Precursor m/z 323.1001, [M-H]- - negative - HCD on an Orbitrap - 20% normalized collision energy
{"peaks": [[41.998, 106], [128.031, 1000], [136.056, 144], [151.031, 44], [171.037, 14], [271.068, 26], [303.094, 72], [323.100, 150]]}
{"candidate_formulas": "C19H14F2N2O (-0.1 ppm), C13H19ClF6 (-1.8 ppm), C16H15F3N2O2 (-3.7 ppm), C15H21N2O2PS (+3.8 ppm); 31 CHNOPSFCl formulas within 5 ppm", "formula": "C16H15F3N2O2", "neutral_losses": "FH (hydrogen fluoride) to 303.094", "smiles": "COC(CNC(=O)Nc1c(F)cccc1F)c1cccc(F)c1"}
